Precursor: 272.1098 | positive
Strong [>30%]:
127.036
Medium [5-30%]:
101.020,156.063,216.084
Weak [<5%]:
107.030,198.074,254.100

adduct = [M+H]+
formula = C13H15F2NO3
smiles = CCC(=O)N(CCC(=O)O)Cc1ccc(F)c(F)c1
instrument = Bruker timsTOF Pro 2
collision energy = 20/40/60 eV combined
ccs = 156.6
